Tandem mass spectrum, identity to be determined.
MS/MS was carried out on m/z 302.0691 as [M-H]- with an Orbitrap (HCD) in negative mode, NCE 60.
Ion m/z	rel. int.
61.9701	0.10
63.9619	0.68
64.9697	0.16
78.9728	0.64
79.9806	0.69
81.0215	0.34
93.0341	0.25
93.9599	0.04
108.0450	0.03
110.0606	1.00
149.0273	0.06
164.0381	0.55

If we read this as [M-H]-, the neutral should be 302.0691 + 1.0073 = 303.0764 Da.
A 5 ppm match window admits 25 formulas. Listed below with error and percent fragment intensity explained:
C7H18ClN5O4S -1.4 ppm, 94%
C10H19F2NO3S2 -3.5 ppm, 94%
C10H16F3NO4S +3.8 ppm, 100%
C12H17NO6S -4.2 ppm, 100%
Coverage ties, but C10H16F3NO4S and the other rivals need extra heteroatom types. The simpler C12H17NO6S is right (-4.2 ppm; RDBE 5).
With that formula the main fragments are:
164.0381 C5H10NO3S-, loss of C7H6O3
149.0273 C5H9O3S-, loss of C7H7NO3
110.0606 C6H8NO-, loss of C6H8O5S
93.0341 C6H5O-, loss of C6H11NO5S
79.9806 H2NO2S-, loss of C12H14O4
78.9728 HNO2S-, loss of C12H15O4
64.9697 HO2S-, loss of C12H15NO4
63.9619 O2S-, loss of C12H16NO4
61.9701 NOS-, loss of C12H16O5
Explained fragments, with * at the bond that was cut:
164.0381 *NS(=O)(=O)CC1CCCO1
149.0273 *S(=O)(=O)CC1CCCO1
110.0606 *NCc1cc(*)c(C)o1
93.0341 *Cc1cc(*)c(C)o1
Compound: Cc1oc(CNS(=O)(=O)CC2CCCO2)cc1C(=O)O; Formula: C12H17NO6S
Isomeric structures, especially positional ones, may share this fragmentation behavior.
